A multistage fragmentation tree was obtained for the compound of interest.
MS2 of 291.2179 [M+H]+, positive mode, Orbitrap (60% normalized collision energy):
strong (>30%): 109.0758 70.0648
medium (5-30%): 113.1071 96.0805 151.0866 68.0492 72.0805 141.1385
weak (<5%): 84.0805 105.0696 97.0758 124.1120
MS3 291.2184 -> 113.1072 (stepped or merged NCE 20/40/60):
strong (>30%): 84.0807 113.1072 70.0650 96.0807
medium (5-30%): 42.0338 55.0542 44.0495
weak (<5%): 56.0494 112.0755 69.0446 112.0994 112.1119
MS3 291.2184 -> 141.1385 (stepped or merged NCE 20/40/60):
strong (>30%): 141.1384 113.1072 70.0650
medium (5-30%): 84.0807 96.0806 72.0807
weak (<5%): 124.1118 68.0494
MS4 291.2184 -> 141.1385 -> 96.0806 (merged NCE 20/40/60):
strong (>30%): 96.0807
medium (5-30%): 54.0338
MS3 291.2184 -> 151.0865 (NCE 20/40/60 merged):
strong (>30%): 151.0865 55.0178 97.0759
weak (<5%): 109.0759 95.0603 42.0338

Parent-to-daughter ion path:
C16H27N4O+ -(C10H14N2O)-> C6H13N2+
C16H27N4O+ -(C8H10N2O)-> C8H17N2+ -(C2H7N)-> C6H10N+
C16H27N4O+ -(C8H16N2)-> C8H11N2O+
FORMULA	C16H26N4O
SMILES	Cc1n[nH]c(C)c1CCC(=O)N1CCC(N2CCCC2)C1
